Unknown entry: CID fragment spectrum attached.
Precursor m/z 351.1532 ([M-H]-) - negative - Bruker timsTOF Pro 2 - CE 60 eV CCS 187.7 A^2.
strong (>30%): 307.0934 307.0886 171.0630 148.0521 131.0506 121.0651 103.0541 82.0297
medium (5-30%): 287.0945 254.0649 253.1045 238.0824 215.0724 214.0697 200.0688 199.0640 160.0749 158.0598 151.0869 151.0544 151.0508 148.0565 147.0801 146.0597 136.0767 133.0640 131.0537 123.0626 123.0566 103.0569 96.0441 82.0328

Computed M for [M-H]-: 351.1532 + 1.0073 = 352.1605
Accurate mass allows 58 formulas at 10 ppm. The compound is C18H22F2N2O3 (+1.8 ppm, 8 rings plus double bonds).
Proposed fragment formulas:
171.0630 C9H9F2O-, loss of C9H12N2O2
148.0521 C9H8O2-, loss of C9H13F2N2O
131.0506 C9H7O-, loss of C9H14F2N2O2
103.0541 C8H7-, loss of C10H14F2N2O3
82.0297 C4H4NO-, loss of C14H17F2NO2
This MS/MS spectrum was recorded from Cc1cc(C(=O)NC2CCC(=O)NC23CCC3)cc(C)c1OC(F)F, which has the formula C18H22F2N2O3.
